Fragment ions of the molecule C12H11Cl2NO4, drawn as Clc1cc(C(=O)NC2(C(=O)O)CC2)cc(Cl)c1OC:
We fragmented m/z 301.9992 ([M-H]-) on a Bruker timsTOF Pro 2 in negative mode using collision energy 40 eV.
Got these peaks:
213.9470; 1.00 / 241.9774; 0.16 / 159.9490; 0.14 / 187.9428; 0.03 / 124.9804; 0.03 / 173.9647; 0.02
